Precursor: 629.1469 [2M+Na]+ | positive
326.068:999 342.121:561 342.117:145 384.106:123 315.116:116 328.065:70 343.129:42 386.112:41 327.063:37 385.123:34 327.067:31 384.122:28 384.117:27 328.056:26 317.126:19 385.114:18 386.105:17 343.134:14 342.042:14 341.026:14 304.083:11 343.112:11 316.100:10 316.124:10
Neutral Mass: 303.0790
Formula: C13H13N5O2S
Fragments: 326.068 C13H13N5NaO2S+
Instrument: Bruker timsTOF Pro 2
Collision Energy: 20 eV
Ccs: 245.3
